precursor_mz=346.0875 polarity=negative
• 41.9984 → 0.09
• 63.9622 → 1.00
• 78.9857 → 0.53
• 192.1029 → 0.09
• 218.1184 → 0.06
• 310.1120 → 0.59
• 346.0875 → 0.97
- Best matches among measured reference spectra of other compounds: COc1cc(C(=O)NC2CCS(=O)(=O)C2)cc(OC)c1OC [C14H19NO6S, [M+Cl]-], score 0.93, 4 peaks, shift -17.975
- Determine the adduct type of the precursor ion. [M+Cl]-
- Which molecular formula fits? C15H21NO4S
- Marker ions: 41.9984 = cyanate
- Which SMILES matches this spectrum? CCCCOc1ccc(C(=O)NC2CCS(=O)(=O)C2)cc1
- Which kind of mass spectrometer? Orbitrap ID-X, MSn scans merged into one pseudo-MS2
- Which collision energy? merged NCE 15/20/40/60
